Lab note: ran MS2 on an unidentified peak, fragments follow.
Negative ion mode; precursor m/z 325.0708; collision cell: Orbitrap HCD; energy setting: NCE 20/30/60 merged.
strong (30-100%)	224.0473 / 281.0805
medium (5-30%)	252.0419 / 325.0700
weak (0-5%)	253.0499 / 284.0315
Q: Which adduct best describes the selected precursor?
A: [M-H]-
Q: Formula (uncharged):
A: C18H14O6
Q: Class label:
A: Anthracenecarboxylic acids and derivatives
Q: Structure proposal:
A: CCCc1c(C(=O)O)cc2c(c1O)C(=O)c1c(O)cccc1C2=O
